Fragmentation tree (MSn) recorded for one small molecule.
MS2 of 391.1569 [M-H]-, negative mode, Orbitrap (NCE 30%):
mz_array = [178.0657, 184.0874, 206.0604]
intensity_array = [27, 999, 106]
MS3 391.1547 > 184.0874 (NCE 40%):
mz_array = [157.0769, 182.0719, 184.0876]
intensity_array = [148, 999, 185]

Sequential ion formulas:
C25H19N4O- -(C14H9NO)-> C11H10N3-
{"formula": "C25H20N4O", "class": "Fluorenes", "smiles": "Cc1ncc(NC(=O)NC2c3ccccc3-c3ccccc32)c(-c2ccccc2)n1", "name": "TrkA-IN-1"}
